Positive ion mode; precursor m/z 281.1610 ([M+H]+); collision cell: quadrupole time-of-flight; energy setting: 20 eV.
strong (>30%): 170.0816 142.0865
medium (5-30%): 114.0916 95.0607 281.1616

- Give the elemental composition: C13H20N4O3
- Top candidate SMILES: N(Cc1ccnn1C)C(=O)CN1CCCCC(O)C1=O
